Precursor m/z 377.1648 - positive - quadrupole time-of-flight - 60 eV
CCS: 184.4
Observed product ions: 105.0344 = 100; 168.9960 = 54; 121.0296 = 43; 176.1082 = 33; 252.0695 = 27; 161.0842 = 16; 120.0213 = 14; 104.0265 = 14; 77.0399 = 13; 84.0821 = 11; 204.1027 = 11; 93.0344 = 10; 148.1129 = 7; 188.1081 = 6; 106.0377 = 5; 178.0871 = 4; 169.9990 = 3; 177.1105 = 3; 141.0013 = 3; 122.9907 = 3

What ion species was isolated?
[M+H]+
Which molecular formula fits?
C18H24N4O3S
Candidate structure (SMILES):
O=C(NCCCn1ccnc1)c1cccc(S(=O)(=O)N2CCCCC2)c1
Molecule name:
N-[3-(1H-imidazol-1-yl)propyl]-3-(piperidine-1-sulfonyl)benzamide
